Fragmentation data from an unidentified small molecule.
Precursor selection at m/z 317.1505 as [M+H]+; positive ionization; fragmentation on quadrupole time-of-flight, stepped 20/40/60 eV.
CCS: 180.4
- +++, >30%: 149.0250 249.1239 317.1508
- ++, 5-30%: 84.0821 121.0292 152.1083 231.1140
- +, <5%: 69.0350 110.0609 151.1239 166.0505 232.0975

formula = C17H20N2O4
smiles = O=C(O)c1ccc(C(=O)NC2CCN(C(=O)C3CC3)CC2)cc1
